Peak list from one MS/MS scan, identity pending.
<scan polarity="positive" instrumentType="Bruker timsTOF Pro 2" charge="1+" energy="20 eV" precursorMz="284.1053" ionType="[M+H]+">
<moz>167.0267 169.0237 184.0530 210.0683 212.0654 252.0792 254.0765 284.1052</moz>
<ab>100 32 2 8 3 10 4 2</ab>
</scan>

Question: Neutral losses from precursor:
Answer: CH4O (methanol) to 252.0792
Question: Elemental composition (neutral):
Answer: C14H18ClNO3
Question: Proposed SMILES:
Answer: COC(=O)CC(C)NC(=O)c1cc(C)c(C)cc1Cl
